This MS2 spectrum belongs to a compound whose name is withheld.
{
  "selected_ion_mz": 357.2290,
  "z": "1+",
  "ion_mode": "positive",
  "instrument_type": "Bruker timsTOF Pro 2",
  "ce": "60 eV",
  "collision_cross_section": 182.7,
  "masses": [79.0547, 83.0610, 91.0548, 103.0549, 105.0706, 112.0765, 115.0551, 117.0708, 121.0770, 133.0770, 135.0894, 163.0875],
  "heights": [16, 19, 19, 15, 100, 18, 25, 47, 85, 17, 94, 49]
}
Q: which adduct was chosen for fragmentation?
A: [M+H]+
Q: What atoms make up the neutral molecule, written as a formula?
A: C20H28N4O2
Q: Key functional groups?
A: lactam, alcohol, secondary amine, benzene ring, imidazole
Q: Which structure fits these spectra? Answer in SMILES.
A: CC(NCC1CCC(=O)N(C)C1c1nccn1C)c1cccc(CO)c1
